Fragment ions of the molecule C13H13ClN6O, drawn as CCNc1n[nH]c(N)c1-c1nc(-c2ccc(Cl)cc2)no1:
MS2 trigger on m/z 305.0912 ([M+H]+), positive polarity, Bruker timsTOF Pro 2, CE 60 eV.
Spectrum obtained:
80.0502 48
81.0451 22
83.0608 26
93.0450 27 C5H5N2+
97.0513 11 C3H5N4+
107.0608 43
108.0557 14 C5H6N3+
109.0512 13 C4H5N4+
110.9999 17 C6H4Cl+
111.0673 20 C4H7N4+
118.0408 11
124.0384 22
125.0460 37
135.0671 100
151.0065 10 C7H4ClN2+
152.0140 10
